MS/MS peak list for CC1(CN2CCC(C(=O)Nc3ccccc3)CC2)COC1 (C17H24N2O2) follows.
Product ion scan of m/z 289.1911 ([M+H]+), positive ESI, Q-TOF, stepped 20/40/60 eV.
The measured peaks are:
mz | 77.039 | 82.065 | 84.081 | 92.049 | 94.065 | 96.081 | 98.097 | 106.065 | 108.081 | 112.076 | 120.045 | 124.076 | 126.092 | 166.123 | 168.139 | 174.092 | 188.108 | 196.134 | 217.134 | 289.191
INTENSITY | 4 | 4 | 3 | 5 | 4 | 14 | 9 | 3 | 3 | 4 | 5 | 3 | 17 | 4 | 3 | 7 | 6 | 23 | 16 | 100
